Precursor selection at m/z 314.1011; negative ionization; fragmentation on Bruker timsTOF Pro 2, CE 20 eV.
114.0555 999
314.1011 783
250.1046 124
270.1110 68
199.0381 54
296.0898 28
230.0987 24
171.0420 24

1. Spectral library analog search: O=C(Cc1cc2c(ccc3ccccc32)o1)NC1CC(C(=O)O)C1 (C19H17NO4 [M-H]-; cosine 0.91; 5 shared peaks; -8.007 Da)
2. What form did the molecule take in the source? [M-H]-
3. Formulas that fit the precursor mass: C15H16F3NO3 (+0.5 ppm), C13H21N3O2S2 (+2.7 ppm), C12H17F4NO4 (-3.2 ppm), C13H13F4N5 (-7.4 ppm); 46 CHNOPSFCl formulas within 10 ppm
4. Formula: C15H16F3NO3
5. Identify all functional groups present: carboxylic acid; amide; benzene ring; pyrrolidine; trifluoromethyl
6. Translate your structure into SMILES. O=C(O)C1CCCN1C(=O)CCc1ccc(C(F)(F)F)cc1
